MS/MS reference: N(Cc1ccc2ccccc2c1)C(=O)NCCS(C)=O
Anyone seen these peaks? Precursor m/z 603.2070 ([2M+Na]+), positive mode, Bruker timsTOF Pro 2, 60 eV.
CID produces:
peak_mz: [156.008, 178.063, 221.069, 249.100]
relInt: [6, 39, 4, 100]
assignment: [null, "C11H9NNa+", "C12H10N2NaO+", "C14H14N2NaO+"]
CCS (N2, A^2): 236.8
